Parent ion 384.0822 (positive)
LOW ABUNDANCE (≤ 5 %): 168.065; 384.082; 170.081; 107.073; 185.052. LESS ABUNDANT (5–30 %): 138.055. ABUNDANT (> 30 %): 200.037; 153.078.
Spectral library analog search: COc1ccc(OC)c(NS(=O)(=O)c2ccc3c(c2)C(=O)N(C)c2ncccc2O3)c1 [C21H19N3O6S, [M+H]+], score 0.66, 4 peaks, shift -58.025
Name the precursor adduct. [M+H]+
Neutral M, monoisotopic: 383.0751
Formulas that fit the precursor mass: C19H12ClF2N5 (0.0 ppm), C16H15F2N3O4S (-0.5 ppm), C16H18ClF4NOS (+4.0 ppm); 84 CHNOPSFCl formulas within 5 ppm
Molecular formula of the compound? C16H15F2N3O4S
Any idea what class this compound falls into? Organoheterocyclic compounds > Benzimidazoles > Sulfinylbenzimidazoles
Assigned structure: COc1ccnc(C[S+]([O-])c2nc3ccc(OC(F)F)cc3[nH]2)c1OC
Proposed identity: pantoprazole
Instrument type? Orbitrap ID-X
Which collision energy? NCE 15%
